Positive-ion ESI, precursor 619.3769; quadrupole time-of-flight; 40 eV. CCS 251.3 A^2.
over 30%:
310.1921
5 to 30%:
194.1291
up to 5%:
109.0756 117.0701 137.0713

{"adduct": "[2M+H]+", "formula": "C19H23N3O", "smiles": "Cc1n[nH]c(C)c1CC(=O)N(C1CC1)C1CCc2ccccc21"}
